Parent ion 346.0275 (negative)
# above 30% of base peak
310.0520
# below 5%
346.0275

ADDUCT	[M+Cl]-
FORMULA	C14H15Cl2N3O
GROUPS	amide; benzene ring; pyrazole; aryl chloride
SMILES	Cc1cc(C)n(CCC(=O)Nc2cc(Cl)cc(Cl)c2)n1
INSTRUMENT	Orbitrap ID-X
COLLISION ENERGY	NCE 15%
